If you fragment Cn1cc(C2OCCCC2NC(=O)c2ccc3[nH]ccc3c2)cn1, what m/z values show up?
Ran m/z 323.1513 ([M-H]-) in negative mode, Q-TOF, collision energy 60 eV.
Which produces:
intense | 116.0510 [C8H6N-]
moderate | 115.0422 [C8H5N-] / 141.0449 [C9H5N2-]
CCS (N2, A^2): 181.2
